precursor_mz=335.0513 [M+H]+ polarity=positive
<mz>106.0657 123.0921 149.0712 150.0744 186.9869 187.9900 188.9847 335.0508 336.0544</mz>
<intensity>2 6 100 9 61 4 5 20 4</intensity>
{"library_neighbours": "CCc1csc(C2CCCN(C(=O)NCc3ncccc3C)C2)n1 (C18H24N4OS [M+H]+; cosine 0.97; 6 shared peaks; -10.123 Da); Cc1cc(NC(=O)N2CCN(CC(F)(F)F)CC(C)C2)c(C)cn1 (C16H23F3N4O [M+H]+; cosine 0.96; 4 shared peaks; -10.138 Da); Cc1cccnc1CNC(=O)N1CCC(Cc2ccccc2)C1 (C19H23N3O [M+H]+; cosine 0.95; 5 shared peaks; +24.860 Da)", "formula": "C14H15BrN4O", "fragments": "186.9869 C6H8BrN2+; 149.0712 C8H9N2O+; 123.0921 C7H11N2+", "rdbe": "9", "smiles": "N(Cc1cncc(C)c1)C(=O)Nc1ccc(Br)c(C)n1", "instrument": "Bruker timsTOF Pro 2", "collision_energy": "20 eV", "ccs": "176.9"}
